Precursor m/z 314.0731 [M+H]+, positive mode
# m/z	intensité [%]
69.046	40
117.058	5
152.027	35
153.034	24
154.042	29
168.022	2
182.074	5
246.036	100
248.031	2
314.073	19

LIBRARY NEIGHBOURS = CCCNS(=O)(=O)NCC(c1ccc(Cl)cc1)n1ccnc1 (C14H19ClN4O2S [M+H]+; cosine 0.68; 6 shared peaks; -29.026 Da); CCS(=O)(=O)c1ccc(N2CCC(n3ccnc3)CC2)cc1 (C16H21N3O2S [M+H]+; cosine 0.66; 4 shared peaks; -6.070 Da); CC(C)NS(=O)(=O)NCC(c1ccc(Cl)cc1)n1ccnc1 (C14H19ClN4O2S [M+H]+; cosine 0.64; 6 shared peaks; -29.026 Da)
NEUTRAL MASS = 313.0652
CANDIDATE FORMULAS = C13H16ClN3O2S (+2.1 ppm), C9H15NO11 (+4.2 ppm), C10H14ClF2N3O4 (+5.5 ppm), C12H5F2N9 (+7.1 ppm); 64 CHNOPSFCl formulas within 10 ppm
FORMULA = C13H16ClN3O2S
FRAGMENTS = 246.036 C10H13ClNO2S+, 154.042 C8H9ClN+, 152.027 C8H7ClN+, 117.058 C8H7N+, 69.046 C3H5N2+
SMILES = CCS(=O)(=O)NCC(c1ccc(Cl)cc1)n1ccnc1
INSTRUMENT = Bruker timsTOF Pro 2
COLLISION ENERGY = 20 eV
CCS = 171.2
